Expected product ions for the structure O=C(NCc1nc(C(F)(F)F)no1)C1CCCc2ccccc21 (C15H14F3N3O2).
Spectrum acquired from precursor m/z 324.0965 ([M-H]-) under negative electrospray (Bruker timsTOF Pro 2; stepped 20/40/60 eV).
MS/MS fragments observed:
{"mz": [71.026, 98.013, 146.017, 202.087, 229.098, 324.097],
 "intensity": [5, 100, 13, 2, 5, 49],
 "label": ["C2H3N2O-", "", "C4H2F2N3O-", "", "", "C15H13F3N3O2-"]}
